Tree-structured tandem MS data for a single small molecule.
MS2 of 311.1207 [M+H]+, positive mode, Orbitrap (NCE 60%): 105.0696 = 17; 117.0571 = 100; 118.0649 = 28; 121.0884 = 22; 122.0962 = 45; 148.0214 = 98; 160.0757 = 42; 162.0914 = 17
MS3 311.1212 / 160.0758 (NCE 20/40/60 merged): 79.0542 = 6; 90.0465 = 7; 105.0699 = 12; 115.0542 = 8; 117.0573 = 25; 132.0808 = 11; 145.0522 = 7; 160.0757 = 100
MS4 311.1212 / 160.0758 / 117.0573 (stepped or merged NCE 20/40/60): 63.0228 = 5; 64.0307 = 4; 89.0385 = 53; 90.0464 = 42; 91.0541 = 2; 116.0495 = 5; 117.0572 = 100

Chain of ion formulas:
C18H19N2OS+, minus C8H9NS gives C10H10NO+, minus C2H3O gives C8H7N+
Best-fit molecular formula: C18H18N2OS. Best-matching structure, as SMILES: Cc1cc(C)cc(NC(=O)CSc2c[nH]c3ccccc23)c1. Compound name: N-(3,5-dimethylphenyl)-2-(1H-indol-3-ylsulfanyl)acetamide.
